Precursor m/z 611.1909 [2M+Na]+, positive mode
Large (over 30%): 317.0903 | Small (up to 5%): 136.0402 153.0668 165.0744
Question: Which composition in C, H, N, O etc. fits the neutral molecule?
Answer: C17H14N2O3
Question: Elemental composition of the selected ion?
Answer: C34H28N4NaO6+
Question: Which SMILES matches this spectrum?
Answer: COC(=O)c1cccc(C(=O)Nc2cccc3[nH]ccc23)c1
Question: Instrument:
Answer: Bruker timsTOF Pro 2
Question: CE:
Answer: 20 eV
Question: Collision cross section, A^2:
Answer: 241.8
